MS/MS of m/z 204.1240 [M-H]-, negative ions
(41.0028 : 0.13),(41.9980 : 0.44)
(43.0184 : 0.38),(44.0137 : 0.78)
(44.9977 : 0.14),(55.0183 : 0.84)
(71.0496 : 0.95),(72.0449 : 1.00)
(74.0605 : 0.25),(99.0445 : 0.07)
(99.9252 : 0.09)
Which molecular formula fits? C9H19NO4
What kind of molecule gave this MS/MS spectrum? Lipids and lipid-like molecules > Fatty Acyls > Fatty amides
Tentative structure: C(CO)CNC(=O)C(O)C(C)(C)CO
Which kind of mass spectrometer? Orbitrap ID-X
Collision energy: NCE 60%
